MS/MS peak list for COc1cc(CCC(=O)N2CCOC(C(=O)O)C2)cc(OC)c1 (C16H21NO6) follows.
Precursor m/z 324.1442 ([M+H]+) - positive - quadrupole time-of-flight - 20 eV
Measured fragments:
strong (>30%): 193.087
medium (5-30%): 132.067 324.145 165.092 151.076
CCS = 175.0
